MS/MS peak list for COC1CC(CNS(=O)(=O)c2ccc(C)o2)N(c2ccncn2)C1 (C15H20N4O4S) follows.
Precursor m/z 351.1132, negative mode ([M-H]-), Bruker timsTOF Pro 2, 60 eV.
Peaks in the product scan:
strong (over 30%)	160.008 [C5H6NO3S-], 119.061 [C7H7N2-], 94.042 [C4H4N3-], 81.035 [C5H5O-], 77.966 [NO2S-]
medium (5 to 30%)	146.072 [C8H8N3-], 144.995 [C5H5O3S-], 93.046 [C5H5N2-]
Collision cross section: 184.2
